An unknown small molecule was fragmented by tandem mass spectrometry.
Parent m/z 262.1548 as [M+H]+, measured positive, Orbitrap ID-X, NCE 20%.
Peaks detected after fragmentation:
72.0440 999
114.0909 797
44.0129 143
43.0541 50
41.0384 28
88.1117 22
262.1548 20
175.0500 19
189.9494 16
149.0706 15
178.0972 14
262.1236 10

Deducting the [M+H]+ adduct from the precursor gives 262.1548 - 1.0073 = 261.1475 Da.
Only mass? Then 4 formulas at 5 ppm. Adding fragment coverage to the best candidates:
C14H19N3O2 -0.8 ppm, 99%
C9H20ClN7 +2.5 ppm, 6%
C7H19N9S -3.4 ppm, 5%
C9H19F4N3O +4.2 ppm, 3%
Anyone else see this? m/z 72.0440 fits C3H6NO+ from C14H19N3O2 but nothing from C9H20ClN7.
Final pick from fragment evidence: C14H19N3O2, at -0.8 ppm, RDBE 7.
Here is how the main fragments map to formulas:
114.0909 C6H12NO+, loss of C8H8N2O
72.0440 C3H6NO+, loss of C11H14N2O
44.0129 CH2NO+, loss of C13H18N2O
43.0541 C3H7+, loss of C11H13N3O2
This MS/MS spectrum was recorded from CCN(C(=O)NCc1noc2ccccc12)C(C)C, which has the formula C14H19N3O2.
